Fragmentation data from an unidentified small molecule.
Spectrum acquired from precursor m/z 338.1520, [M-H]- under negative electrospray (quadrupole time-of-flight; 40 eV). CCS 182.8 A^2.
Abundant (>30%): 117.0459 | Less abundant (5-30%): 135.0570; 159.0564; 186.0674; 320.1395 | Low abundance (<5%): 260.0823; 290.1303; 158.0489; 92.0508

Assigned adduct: [M-H]-. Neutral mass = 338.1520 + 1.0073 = 339.1593 Da.
10 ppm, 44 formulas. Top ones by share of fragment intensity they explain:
C12H21N9OS +0.9 ppm, 96%
C19H21N3O3 +2.9 ppm, 98%
C13H22N7O2P +5.9 ppm, 100%
C12H18FN9O2 +7.5 ppm, 98%
Equal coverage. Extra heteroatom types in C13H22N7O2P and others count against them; C19H21N3O3 stands (+2.9 ppm, RDBE 11).
Explained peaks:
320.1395 C19H18N3O2-, loss of water (H2O)
260.0823 C16H10N3O-, loss of C3H10O2
186.0674 C10H8N3O-, loss of C9H12O2
159.0564 C9H7N2O-, loss of C10H13NO2
135.0570 C7H7N2O-, loss of C12H13NO2
117.0459 C7H5N2-, loss of C12H15NO3
Note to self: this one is NC(=O)c1ccccc1NC(=O)CN1CCOCC1c1ccccc1, C19H21N3O3.
